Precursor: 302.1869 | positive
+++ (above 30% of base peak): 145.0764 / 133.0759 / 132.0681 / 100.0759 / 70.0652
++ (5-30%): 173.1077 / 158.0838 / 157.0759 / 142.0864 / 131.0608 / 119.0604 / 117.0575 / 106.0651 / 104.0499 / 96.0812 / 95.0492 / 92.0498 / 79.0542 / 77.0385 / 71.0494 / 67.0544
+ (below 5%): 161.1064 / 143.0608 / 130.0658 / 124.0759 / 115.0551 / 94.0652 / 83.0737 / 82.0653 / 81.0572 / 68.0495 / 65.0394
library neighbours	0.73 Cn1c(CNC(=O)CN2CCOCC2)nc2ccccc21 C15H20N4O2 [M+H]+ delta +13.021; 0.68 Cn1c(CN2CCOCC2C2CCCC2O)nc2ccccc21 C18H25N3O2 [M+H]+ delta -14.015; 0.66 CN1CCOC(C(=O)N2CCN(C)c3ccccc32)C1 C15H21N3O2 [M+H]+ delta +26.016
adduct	[M+H]+
formula	C17H23N3O2
diagnostic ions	70.0652 = pyrrolinium (proline/pyrrolidine immonium)
smiles	CCCn1c(CN2CCCC2CC(=O)O)nc2ccccc21
instrument	Bruker timsTOF Pro 2
collision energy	60 eV
ccs	170.4
